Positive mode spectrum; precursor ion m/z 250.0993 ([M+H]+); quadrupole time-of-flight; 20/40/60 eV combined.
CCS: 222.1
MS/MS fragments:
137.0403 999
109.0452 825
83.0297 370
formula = C12H12FN3O2
fragments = 137.0403 C8H6FO+; 109.0452 C7H6F+
smiles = Cc1nc(CNC(=O)c2cc(F)ccc2C)no1
name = 5-fluoro-2-methyl-N-[(5-methyl-1,2,4-oxadiazol-3-yl)methyl]benzamide
